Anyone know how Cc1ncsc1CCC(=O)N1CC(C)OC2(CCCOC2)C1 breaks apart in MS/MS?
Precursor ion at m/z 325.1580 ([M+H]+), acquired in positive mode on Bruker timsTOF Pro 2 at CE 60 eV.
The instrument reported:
70.0660 [4%]; 77.0397 [7%]; 79.0549 [9%]; 80.0503 [2%]; 82.0662 [3%]; 85.0116 [18%]; 88.0766 [3%]; 92.0508 [3%]; 96.0814 [2%]; 97.0656 [14%]; 98.0068 [2%]; 99.0269 [3%]; 100.0223 [6%]; 110.0607 [4%]; 112.0222 [100%]; 126.0379 [27%]; 128.1081 [2%]; 154.0328 [17%]; 172.0433 [2%]
CCS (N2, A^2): 179.5
